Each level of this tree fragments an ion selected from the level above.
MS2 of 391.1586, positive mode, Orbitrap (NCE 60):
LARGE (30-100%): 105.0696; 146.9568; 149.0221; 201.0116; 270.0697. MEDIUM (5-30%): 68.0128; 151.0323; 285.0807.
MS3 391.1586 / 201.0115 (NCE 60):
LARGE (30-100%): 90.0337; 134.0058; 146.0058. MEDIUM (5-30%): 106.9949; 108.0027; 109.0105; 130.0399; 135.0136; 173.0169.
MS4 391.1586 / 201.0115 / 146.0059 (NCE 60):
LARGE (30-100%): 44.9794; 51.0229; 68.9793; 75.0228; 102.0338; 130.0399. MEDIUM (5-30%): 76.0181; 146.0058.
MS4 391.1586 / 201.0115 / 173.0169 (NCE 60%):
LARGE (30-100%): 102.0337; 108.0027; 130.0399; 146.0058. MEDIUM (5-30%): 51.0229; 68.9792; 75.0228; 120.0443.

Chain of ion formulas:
C22H23N4OS+, minus C12H18N2 gives C10H5N2OS+, minus C2HNO gives C8H4NS+
C22H23N4OS+, minus C12H18N2 gives C10H5N2OS+, minus CO gives C9H5N2S+
Adduct: [M+H]+
Formula: C22H22N4OS
Smiles: CCCc1[nH]n(-c2nc3ccccc3s2)c(=O)c1C=NCCc1ccccc1
